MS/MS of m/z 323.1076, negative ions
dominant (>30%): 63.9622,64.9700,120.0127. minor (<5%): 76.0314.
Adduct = [M-H]-
Candidate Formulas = C15H20N2O4S (+1.5 ppm), C17H22Cl2N2 (-3.5 ppm), C20H17FO3 (-4.0 ppm), C9H21N6O3PS (+4.7 ppm); 59 CHNOPSFCl formulas within 10 ppm
Formula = C15H20N2O4S
Rdbe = 7
Smiles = C=CCNS(=O)(=O)c1cccc(C(=O)NC2CCCOC2)c1
Instrument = Bruker timsTOF Pro 2
Collision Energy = 60 eV
Ccs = 181.8
